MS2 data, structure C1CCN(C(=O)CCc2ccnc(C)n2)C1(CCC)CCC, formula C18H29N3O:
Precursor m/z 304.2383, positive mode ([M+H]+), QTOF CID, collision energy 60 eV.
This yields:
- over 30%: 121.0764
- 5 to 30%: 80.0494, 93.0450, 149.0713
- up to 5%: 94.0653
